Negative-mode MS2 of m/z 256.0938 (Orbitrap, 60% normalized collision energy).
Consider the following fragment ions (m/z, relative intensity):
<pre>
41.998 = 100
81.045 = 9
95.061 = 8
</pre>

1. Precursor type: [M-H]-
2. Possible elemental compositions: C10H15N3O5 (-0.4 ppm), C6H11F4N7 (-0.5 ppm), C9H21FNO2PS (-1.5 ppm), C13H20ClNS (+2.2 ppm), C7H16FN3O6 (-4.8 ppm); 10 CHNOPSFCl formulas within 5 ppm
3. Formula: C10H15N3O5
4. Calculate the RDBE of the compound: 5
5. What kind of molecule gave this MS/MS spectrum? Pyrimidine nucleosides
6. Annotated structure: c1(N)nc(=O)n(C2OC(CO)C(O)C2O)cc1C
7. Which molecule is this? 5-Methylcytidine
